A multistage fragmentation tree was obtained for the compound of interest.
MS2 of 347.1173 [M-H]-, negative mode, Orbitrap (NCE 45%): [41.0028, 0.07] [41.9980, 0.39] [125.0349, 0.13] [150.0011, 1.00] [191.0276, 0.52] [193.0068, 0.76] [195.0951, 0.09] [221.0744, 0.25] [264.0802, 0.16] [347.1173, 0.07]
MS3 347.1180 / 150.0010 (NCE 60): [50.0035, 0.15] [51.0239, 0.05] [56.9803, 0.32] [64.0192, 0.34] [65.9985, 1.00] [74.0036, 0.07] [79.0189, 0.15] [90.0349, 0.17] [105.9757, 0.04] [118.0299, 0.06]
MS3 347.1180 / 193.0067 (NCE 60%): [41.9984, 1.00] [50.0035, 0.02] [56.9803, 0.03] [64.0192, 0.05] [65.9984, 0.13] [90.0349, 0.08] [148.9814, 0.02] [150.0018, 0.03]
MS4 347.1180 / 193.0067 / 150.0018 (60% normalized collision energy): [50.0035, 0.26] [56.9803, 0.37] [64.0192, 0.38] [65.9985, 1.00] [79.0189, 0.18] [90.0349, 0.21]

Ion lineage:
C16H19N4O3S-, minus C9H15N3O2 gives C7H4NOS-
C16H19N4O3S-, minus C8H14N2O gives C8H5N2O2S-, minus CHNO gives C7H4NOS-
1. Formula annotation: C16H20N4O3S
2. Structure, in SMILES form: Cc1cc(C(=O)Nc2sc3c(c2C(N)=O)CCN(C(C)C)C3)no1
